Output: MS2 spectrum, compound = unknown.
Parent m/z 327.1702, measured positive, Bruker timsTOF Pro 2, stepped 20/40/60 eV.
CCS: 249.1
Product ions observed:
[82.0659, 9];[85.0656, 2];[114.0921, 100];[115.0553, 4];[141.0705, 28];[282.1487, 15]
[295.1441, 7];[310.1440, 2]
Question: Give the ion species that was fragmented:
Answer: [M+H]+
Question: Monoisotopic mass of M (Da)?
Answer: 326.1630
Question: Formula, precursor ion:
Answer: C19H23N2O3+
Question: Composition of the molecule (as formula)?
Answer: C19H22N2O3
Question: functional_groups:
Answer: amide, methoxy, benzene ring, pyrrolidine
Question: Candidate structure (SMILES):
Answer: COCC1(C(N)=O)CCCN1C(=O)Cc1cccc2ccccc12
